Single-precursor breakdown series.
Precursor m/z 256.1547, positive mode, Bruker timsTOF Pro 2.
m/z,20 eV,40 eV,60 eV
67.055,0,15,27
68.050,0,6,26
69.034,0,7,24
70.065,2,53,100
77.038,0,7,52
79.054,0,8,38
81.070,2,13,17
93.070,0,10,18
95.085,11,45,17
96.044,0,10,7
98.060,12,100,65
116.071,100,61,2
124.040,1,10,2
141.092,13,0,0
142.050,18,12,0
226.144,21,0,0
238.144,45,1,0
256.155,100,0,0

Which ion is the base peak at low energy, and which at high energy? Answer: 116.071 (C5H10NO2+) and 70.065 (C4H8N+), respectively.
adduct	[M+H]+
formula	C13H21NO4
smiles	O=C(O)C1CCN(C(=O)CCC2CCOCC2)C1
